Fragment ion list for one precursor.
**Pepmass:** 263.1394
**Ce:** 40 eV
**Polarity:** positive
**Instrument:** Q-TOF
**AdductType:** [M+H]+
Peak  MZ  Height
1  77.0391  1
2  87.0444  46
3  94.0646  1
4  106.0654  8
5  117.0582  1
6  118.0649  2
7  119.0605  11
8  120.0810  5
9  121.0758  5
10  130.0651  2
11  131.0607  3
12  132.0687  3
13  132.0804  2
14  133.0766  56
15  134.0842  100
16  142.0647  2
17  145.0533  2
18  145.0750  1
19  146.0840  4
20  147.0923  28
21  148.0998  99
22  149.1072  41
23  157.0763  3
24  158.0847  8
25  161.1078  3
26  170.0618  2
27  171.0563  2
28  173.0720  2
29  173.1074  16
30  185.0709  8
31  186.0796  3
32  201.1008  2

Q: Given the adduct [M+H]+, what is the neutral mass? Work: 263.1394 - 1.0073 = 262.1321 Da.
With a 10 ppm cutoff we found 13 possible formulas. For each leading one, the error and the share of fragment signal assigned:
C14H18N2O3 +1.5 ppm, 96%
C8H19N6O2P +5.4 ppm, 75%
C7H15FN8O2 +7.3 ppm, 95%
C12H15FN6 -8.0 ppm, 88%
Rather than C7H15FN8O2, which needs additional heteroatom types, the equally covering C14H18N2O3 is selected (+1.5 ppm, RDBE 7).
Candidate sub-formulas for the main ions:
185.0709 C11H9N2O+, loss of C3H10O2
173.1074 C11H13N2+, loss of C3H6O3
149.1072 C9H13N2+, loss of C5H6O3
148.0998 C9H12N2+, loss of C5H7O3
147.0923 C9H11N2+, loss of C5H8O3
134.0842 C8H10N2+, loss of C6H9O3
133.0766 C8H9N2+, loss of C6H10O3
119.0605 C7H7N2+, loss of C7H12O3
87.0444 C4H7O2+, loss of C10H12N2O
Fragment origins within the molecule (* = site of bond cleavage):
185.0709 *C(*)C(=O)N1CCN(C)c2ccccc21
149.1072 *N1CCN(C)c2ccccc21
148.0998 *N1CCN(C)c2ccccc21
147.0923 *N1CCN(C)c2ccccc21
Hence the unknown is CN1CCN(C(=O)C2COCCO2)c2ccccc21, corresponding to C14H18N2O3.
